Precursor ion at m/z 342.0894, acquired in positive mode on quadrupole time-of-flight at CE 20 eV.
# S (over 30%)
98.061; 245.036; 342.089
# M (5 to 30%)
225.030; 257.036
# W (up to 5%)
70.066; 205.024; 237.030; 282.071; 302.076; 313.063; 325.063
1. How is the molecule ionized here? [M+H]+
2. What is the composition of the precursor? C15H15F3N3OS+
3. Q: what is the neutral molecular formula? C15H14F3N3OS
4. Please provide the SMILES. FC(F)(F)c1ccccc1-c1csc(NC(=O)C2CCNC2)n1
5. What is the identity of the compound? N-{4-[2-(trifluoromethyl)phenyl]-1,3-thiazol-2-yl}pyrrolidine-3-carboxamide
